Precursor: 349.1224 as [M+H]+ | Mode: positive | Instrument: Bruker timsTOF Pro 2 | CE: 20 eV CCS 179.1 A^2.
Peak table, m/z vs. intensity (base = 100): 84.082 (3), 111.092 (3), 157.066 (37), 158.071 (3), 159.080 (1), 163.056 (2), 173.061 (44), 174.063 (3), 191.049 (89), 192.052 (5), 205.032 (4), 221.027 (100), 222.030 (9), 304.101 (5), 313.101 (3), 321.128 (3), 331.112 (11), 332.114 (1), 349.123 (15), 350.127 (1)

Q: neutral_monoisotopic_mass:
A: 348.1144
Q: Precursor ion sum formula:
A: C17H21N2O4S+
Q: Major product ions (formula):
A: 331.112 C17H19N2O3S+; 304.101 C16H18NO3S+; 221.027 C11H9O3S+; 205.032 C11H9O2S+; 157.066 C11H9O+
Q: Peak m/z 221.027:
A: C11H9O3S+
Q: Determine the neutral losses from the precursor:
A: H2O (water) to 331.112, CH3NO (formamide (or NH3 + CO)) to 304.101
Q: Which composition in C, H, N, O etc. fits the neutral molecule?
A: C17H20N2O4S
Q: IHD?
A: 9
Q: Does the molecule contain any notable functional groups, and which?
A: lactam; methoxy; sulfonamide; benzene ring
Q: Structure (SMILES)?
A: COc1ccc(S(=O)(=O)NC2CCCCNC2=O)c2ccccc12
